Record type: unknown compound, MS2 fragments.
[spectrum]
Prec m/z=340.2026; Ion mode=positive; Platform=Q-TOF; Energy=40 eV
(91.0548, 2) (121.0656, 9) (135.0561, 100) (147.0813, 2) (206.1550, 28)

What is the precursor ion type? [M+H]+
Candidate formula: C20H25N3O2
Structure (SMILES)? COc1ccccc1CC1CCCN(C(=O)c2n[nH]c3c2CCC3)C1
Chemical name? 1-{1H,4H,5H,6H-cyclopenta[c]pyrazole-3-carbonyl}-3-[(2-methoxyphenyl)methyl]piperidine
